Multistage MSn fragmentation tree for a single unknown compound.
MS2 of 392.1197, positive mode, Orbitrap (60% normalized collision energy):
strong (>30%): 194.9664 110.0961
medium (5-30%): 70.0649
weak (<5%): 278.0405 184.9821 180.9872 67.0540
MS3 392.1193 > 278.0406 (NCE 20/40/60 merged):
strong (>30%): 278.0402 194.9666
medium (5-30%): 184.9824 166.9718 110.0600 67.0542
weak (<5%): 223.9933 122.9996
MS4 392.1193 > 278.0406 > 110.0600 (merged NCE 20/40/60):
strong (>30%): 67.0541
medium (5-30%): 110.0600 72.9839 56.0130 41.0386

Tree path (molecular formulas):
C19H23ClN3O2S+ -(C5H10N2O)-> C14H13ClNOS+ -(C8H5ClS)-> C6H8NO+
Adduct	[M+H]+
Formula	C19H22ClN3O2S
Smiles	NC(=O)C1CCCN1C1CCN(C(=O)c2cc3c(Cl)cccc3s2)CC1
